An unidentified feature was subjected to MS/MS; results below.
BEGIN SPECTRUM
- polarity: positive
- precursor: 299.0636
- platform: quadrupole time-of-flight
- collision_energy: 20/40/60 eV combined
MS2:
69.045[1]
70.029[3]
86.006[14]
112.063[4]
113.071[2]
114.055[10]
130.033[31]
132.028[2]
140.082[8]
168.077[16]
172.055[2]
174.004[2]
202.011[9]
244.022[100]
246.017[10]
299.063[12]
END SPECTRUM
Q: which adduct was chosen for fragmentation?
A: [M+H]+
Q: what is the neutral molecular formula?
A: C11H14N4O2S2
Q: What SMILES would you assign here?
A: C#CCNC(=O)CSc1nnc(N2CCOCC2)s1
